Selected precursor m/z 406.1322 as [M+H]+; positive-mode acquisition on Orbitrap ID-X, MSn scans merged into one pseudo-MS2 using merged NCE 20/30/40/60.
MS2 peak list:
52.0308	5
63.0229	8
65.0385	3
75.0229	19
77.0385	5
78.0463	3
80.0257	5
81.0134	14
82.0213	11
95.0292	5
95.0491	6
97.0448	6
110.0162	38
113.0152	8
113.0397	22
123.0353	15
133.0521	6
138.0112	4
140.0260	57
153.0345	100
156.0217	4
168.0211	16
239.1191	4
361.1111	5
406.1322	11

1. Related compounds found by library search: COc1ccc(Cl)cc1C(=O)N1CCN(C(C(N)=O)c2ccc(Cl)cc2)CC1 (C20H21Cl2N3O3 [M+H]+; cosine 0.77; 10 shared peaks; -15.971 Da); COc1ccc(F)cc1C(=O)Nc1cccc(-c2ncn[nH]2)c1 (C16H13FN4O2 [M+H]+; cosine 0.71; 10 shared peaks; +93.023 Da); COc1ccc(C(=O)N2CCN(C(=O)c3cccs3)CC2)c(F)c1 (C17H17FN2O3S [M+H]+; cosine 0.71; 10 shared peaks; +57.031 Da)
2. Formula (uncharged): C20H21ClFN3O3
3. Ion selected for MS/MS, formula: C20H22ClFN3O3+
4. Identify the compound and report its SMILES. COc1ccc(F)cc1C(=O)N1CCN(C(C(N)=O)c2ccc(Cl)cc2)CC1
